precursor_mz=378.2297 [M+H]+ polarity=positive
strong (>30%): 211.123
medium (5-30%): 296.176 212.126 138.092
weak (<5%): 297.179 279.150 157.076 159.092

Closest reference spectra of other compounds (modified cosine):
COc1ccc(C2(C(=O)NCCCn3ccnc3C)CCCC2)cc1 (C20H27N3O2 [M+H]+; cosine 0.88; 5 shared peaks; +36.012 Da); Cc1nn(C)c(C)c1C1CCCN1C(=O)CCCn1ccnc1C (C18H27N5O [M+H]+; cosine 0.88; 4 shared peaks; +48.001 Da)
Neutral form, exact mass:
377.2216
So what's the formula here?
C22H27N5O
What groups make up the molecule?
amide; benzene ring; piperidine; imidazole
Please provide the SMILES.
Cc1nccn1CCCC(=O)N1CCCCC1c1nc(-c2ccccc2)c[nH]1
Instrument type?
Bruker timsTOF Pro 2
Collision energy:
40 eV
Collision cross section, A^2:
183.4
